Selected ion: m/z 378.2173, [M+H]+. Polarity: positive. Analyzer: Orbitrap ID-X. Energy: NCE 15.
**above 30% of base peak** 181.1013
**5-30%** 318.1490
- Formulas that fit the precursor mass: C23H27N3O2 (-0.8 ppm), C15H29ClFN7O (-1.6 ppm), C12H29F2N5O6 (+3.8 ppm), C12H30ClF2N7O2 (-4.6 ppm); 21 CHNOPSFCl formulas within 5 ppm
- Elemental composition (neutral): C23H27N3O2
- Peak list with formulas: 318.1490 C21H20NO2+, 181.1013 C14H13+
- Unsaturation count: 12
- Please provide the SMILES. c1(OC)nc(OCc2cccc(-c3ccccc3)c2C)ccc1CNCCN
